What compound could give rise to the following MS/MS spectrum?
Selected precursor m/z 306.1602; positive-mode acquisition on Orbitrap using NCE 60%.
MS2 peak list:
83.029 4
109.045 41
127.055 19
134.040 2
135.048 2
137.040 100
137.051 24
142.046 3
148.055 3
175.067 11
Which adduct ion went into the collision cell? [M+H]+. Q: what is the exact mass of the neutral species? 305.1540. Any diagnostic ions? 109.045 = fluorobenzyl. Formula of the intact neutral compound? C16H20FN3O2. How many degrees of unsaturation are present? 8. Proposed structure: Cc1ccc(C(=O)N2CCN(C(=O)NC3CC3)CC2)cc1F.
